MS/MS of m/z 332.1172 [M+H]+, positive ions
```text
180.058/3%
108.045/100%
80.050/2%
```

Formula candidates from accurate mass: C17H18ClN3O2 (+3.5 ppm), C12H15F6N3O (-6.1 ppm), C20H14FN3O (-6.5 ppm); 56 CHNOPSFCl formulas within 10 ppm
Give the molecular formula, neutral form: C17H18ClN3O2
What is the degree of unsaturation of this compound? 10
What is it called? N-[1-(2-chlorophenyl)-2-oxopiperidin-3-yl]-2-methyl-1H-pyrrole-3-carboxamide
In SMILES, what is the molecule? Cc1[nH]ccc1C(=O)NC1CCCN(c2ccccc2Cl)C1=O
Instrument: Bruker timsTOF Pro 2
Energy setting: 40 eV
Collision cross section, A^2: 177.2
